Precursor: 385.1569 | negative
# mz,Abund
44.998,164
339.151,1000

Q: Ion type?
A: [M+HCOO]-
Q: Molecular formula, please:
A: C20H21FN2O2
Q: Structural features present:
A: lactam, ketone, aniline nitrogen, benzene ring, aryl fluoride
Q: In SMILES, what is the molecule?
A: Cc1ccc(CN2CC(C(=O)CNc3ccc(F)cc3)CC2=O)cc1
Q: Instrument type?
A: Orbitrap ID-X
Q: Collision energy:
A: NCE 20%
